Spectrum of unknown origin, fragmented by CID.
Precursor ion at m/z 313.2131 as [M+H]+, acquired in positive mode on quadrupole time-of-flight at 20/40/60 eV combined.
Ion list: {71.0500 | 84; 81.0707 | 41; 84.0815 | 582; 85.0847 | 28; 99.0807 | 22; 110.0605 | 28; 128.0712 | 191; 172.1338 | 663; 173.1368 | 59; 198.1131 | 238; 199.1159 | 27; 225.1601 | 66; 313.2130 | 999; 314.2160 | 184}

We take [M+H]+, so the intact neutral weighs 313.2131 - 1.0073 = 312.2058 Da.
17 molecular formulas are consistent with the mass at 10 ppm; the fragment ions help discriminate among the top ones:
C9H28N8O2S +0.7 ppm, 75%
C16H28N2O4 +2.9 ppm, 87%
C9H25FN8O3 +7.9 ppm, 75%
Taking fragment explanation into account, C16H28N2O4 ranks highest (+2.9 ppm; RDBE 4).
Reading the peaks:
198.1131 C10H16NO3+, loss of C6H13NO
172.1338 C9H18NO2+, loss of C7H11NO2
128.0712 C6H10NO2+, loss of C10H19NO2
84.0815 C5H10N+, loss of C11H19NO4; tetrahydropyridinium (piperidine type)
71.0500 C4H7O+, loss of C12H22N2O3
Annotation: O=C(NC1CCCOCC1)N1CCC(OC2CCOC2)CC1, C16H28N2O4
